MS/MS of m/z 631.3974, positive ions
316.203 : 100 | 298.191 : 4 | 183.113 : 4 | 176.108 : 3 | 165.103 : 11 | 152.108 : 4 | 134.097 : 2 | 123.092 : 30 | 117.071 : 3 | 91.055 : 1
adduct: [2M+H]+
formula: C18H25N3O2
smiles: Cc1n[nH]c(C)c1C(C)CC(=O)NCC(O)Cc1ccccc1
instrument: Bruker timsTOF Pro 2
collision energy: 20/40/60 eV combined
ccs: 240.2
